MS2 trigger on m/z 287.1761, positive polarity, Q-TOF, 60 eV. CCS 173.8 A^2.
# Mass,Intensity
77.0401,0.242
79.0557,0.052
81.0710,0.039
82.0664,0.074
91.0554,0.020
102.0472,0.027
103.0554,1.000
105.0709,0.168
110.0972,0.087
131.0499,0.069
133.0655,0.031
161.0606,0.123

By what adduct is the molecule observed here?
[M+H]+
Monoisotopic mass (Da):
286.1681
Formulas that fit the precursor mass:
C14H23FN2O3 (-1.6 ppm), C17H22N2O2 (+2.4 ppm), C16H27ClO2 (-4.0 ppm), C14H26ClF3 (+4.6 ppm), C12H22F4N2O (+7.0 ppm); 16 CHNOPSFCl formulas within 10 ppm
Formula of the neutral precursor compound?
C17H22N2O2
Annotated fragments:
161.0606 C10H9O2+, 110.0972 C7H12N+, 105.0709 C8H9+, 103.0554 C8H7+, 77.0401 C6H5+
Identify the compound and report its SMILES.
O=C(NC12CCCC1NCC2)c1cccc2c1CCOC2
